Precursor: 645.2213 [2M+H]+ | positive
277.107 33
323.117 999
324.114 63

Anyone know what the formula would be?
C17H14N4O3
Total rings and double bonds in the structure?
13
Instrument:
Bruker timsTOF Pro 2
Energy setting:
20 eV
Collision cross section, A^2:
292.1
